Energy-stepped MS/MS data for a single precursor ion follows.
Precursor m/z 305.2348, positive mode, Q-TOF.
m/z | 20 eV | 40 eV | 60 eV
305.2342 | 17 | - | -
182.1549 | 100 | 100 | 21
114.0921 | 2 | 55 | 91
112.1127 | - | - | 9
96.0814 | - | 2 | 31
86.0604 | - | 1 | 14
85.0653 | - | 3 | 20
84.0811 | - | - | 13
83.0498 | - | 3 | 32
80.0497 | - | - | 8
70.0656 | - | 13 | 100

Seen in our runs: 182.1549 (C11H20NO+) tops the low-energy scan, 70.0656 (C4H8N+) tops the high-energy scan.
Q: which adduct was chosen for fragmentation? [M+H]+
Top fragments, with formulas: 182.1549 C11H20NO+; 114.0921 C6H12NO+; 96.0814 C6H10N+; 85.0653 C5H9O+; 84.0811 C5H10N+; 83.0498 C5H7O+; 70.0656 C4H8N+
Formula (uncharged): C17H28N4O
Which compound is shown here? N-[(5-cyclopropyl-4-methyl-4H-1,2,4-triazol-3-yl)methyl]-N-[(oxolan-2-yl)methyl]cyclopentanamine
Enter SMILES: C1CCC(N(Cc2nnc(C3CC3)n2C)CC2CCCO2)C1
